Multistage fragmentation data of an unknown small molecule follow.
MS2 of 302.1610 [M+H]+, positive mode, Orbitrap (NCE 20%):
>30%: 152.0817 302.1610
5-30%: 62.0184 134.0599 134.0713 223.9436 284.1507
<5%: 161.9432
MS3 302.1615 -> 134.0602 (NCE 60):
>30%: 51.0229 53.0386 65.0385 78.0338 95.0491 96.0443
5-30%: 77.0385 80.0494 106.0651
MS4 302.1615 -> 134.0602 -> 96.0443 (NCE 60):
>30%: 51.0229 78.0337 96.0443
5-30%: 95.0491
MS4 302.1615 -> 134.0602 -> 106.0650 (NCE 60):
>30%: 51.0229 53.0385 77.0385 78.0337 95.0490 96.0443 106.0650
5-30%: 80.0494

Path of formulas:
C15H20N5O2+ -(C7H12N4O)-> C8H8NO+ -(C3H2)-> C5H6NO+
C15H20N5O2+ -(C7H12N4O)-> C8H8NO+ -(CO)-> C7H8N+
{"formula": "C15H19N5O2", "smiles": "CCc1cnccc1C(=O)NCC1CCC(c2ncn[nH]2)O1"}
